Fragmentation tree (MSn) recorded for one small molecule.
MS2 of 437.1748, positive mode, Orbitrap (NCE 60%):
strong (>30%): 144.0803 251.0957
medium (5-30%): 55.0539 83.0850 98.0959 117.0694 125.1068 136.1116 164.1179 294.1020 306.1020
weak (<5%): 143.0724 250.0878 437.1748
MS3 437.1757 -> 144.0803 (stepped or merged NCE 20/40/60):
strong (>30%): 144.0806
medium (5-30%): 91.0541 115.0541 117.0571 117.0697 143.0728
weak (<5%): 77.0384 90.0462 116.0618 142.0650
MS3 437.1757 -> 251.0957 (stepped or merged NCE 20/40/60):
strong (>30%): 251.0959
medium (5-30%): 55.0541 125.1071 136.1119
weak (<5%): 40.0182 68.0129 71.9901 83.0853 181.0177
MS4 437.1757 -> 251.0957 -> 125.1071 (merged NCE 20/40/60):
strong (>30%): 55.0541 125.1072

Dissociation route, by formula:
C22H25N6O2S+ -(C12H15N5O2S)-> C10H10N+
C22H25N6O2S+ -(C11H10N2O)-> C11H15N4OS+
{"adduct": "[M+H]+", "formula": "C22H24N6O2S", "smiles": "CC1CCCN(c2nn3c(C(=O)NCCc4c[nH]c5ccccc45)cc(=O)nc3s2)C1"}
